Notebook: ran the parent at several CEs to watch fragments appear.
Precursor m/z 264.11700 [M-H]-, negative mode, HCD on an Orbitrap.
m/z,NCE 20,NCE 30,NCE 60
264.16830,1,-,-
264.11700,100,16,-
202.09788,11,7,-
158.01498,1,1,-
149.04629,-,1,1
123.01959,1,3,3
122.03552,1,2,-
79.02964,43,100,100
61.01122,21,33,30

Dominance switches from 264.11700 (C13H18N3OS-) to 79.02964 (C4H3N2-) across the collision energy range.
Neutral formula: C13H19N3OS. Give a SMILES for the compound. CCSC1CCCC(NC(=O)c2cncnc2)C1.
